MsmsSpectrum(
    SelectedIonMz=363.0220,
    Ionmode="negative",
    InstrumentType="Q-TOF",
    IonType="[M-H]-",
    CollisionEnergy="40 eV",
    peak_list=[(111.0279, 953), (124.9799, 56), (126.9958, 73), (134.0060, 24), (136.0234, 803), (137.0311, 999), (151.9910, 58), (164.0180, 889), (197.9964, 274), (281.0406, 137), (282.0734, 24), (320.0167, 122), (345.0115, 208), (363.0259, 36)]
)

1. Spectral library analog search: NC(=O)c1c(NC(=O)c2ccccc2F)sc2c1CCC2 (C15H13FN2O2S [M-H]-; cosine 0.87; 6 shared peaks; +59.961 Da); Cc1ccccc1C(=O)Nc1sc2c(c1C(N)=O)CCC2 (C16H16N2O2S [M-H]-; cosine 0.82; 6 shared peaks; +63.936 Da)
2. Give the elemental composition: C16H13ClN2O4S
3. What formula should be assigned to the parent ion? C16H12ClN2O4S-
4. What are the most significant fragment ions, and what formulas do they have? 345.0115 C16H10ClN2O3S-, 320.0167 C15H11ClNO3S-, 281.0406 C15H9N2O2S-, 197.9964 C8H5ClNO3-, 164.0180 C8H6NOS-, 137.0311 C7H7NS-, 136.0234 C7H6NS-, 126.9958 C6H4ClO-
5. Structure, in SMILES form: NC(=O)c1c(NC(=O)c2cc(Cl)c3c(c2)OCO3)sc2c1CCC2
